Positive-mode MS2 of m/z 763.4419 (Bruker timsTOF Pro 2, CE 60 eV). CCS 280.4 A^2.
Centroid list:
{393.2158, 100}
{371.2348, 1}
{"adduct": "[2M+Na]+", "formula": "C22H30N2O3", "precursor_ion": "C44H60N4NaO6+"}
